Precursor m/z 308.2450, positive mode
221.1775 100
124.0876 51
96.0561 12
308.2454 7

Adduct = [M+H]+
Candidate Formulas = C16H29N5O (+1.7 ppm), C13H30FN5O2 (-2.1 ppm), C15H34ClN3O (-4.3 ppm), C15H33NO5 (+6.0 ppm); 6 CHNOPSFCl formulas within 10 ppm
Formula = C16H29N5O
Precursor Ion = C16H30N5O+
Groups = tertiary amine, morpholine
Smiles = C1CCN(Cc2nn(CC)nc2C)CCC1N1CCOCC1
Instrument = Bruker timsTOF Pro 2
Collision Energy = stepped 20/40/60 eV
Ccs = 169.7
